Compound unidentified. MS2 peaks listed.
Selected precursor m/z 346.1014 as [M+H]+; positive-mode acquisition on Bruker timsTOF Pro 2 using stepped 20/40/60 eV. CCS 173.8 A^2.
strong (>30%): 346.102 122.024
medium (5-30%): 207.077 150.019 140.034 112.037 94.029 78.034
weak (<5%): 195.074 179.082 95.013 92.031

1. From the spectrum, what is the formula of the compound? C14H14F3N3O4
2. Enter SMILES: CN(C(=O)c1ccc(C(=O)O)cn1)C1CCN(CC(F)(F)F)C1=O
3. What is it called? 6-{methyl[2-oxo-1-(2,2,2-trifluoroethyl)pyrrolidin-3-yl]carbamoyl}pyridine-3-carboxylic acid
